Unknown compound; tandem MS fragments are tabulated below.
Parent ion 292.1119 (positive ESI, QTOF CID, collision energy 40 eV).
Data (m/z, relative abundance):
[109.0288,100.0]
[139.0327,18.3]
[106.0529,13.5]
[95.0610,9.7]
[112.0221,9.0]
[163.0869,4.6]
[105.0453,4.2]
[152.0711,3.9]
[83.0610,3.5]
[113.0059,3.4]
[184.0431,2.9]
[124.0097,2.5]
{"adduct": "[M+H]+", "formula": "C14H17N3O2S", "smiles": "Cc1ccoc1C(=O)N1CCSCC1c1cnn(C)c1"}
